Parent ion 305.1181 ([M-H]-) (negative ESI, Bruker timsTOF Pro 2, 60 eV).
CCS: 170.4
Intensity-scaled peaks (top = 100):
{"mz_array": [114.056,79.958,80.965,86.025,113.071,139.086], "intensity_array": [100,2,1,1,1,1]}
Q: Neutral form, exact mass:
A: 306.1249
Q: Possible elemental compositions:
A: C12H19F5O3 (-0.2 ppm), C10H16F2N6O3 (+0.6 ppm), C12H22N2O5S (+1.4 ppm), C10H19ClF4N4 (+6.3 ppm); 42 CHNOPSFCl formulas within 10 ppm
Q: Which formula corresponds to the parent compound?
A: C12H22N2O5S
Q: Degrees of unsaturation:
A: 3
Q: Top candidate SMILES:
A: C1CCC(C(=O)O)N1S(=O)(=O)NC1CCOC(C)(C)C1
